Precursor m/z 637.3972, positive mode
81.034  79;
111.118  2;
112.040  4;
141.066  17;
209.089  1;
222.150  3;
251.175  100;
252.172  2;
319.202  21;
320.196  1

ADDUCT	[2M+H]+
FORMULA	C18H26N2O3
SMILES	O=C(NC1CCCCCCC1)C1CC(=O)N(Cc2ccco2)C1
NAME	N-cyclooctyl-1-[(furan-2-yl)methyl]-5-oxopyrrolidine-3-carboxamide
INSTRUMENT	Bruker timsTOF Pro 2
COLLISION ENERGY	40 eV
CCS	257.9
